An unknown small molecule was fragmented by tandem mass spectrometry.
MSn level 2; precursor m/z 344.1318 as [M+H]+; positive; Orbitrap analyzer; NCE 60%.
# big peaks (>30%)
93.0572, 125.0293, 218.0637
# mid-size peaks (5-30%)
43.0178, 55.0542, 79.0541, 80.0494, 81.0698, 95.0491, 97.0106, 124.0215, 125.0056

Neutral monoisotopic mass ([M+H]+): 344.1318 - 1.0073 = 343.1245 Da
With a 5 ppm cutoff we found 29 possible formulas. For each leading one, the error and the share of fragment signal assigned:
C19H21NO3S +0.9 ppm, 100%
C12H21N7OS2 -1.1 ppm, 100%
C9H19F2N7O3S +2.1 ppm, 100%
C16H22FNO4S -2.4 ppm, 100%
C14H22ClN5OS +3.4 ppm, 100%
NOTE: C19H21NO3S and C12H21N7OS2 tie on coverage -> reporting C19H21NO3S (+0.9 ppm, RDBE 10)
Annotated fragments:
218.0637 C12H12NOS+, loss of C7H10O2
125.0293 C6H7NS+, loss of C13H15O3
125.0056 C6H5OS+, loss of C13H17NO2
95.0491 C6H7O+, loss of C13H15NO2S
81.0698 C6H9+, loss of C13H13NO3S
55.0542 C4H7+, loss of C15H15NO3S
43.0178 C2H3O+, loss of C17H19NO2S
Substructure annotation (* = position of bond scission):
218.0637 *N=S(=O)(c1ccccc1)c1ccccc1
ID: CC1CC(C(=O)N=S(=O)(c2ccccc2)c2ccccc2)CCO1  FORMULA: C19H21NO3S
Note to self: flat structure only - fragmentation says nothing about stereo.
